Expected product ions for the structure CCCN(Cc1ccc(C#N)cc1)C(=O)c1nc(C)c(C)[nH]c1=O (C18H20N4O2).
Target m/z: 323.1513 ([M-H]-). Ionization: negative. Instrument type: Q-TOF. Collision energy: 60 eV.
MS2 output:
123.057 (100, C6H7N2O-), 261.078 (62, C15H9N4O-), 262.087 (46), 141.046 (35, C9H5N2-), 220.088 (35, C14H10N3-), 233.083 (33, C14H9N4-), 102.034 (19, C7H4N-), 116.052 (12, C8H6N-), 96.045 (8, C5H6NO-), 248.080 (8), 122.049 (7, C6H6N2O-), 264.078 (6, C15H10N3O2-), 190.041 (6), 259.066 (5), 205.066 (4), 208.038 (4)
Collision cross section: 184.2
